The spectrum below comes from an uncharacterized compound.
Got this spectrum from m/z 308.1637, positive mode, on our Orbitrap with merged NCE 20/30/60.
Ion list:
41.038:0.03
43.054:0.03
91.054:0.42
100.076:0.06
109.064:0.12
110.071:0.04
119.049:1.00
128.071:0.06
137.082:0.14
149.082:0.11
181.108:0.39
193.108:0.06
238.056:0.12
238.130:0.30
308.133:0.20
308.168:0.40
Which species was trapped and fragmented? [M+H]+
Calculate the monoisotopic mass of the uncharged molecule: 307.1572
Which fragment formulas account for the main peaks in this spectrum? 119.049 C8H7O+, 109.064 C7H9O+, 91.054 C7H7+
The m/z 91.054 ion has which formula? C7H7+
What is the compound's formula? C20H21NO2
Which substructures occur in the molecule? ester, aniline nitrogen, benzene ring
Assigned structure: CC1=CC(C)(C)Nc2ccc(OC(=O)c3cccc(C)c3)cc21
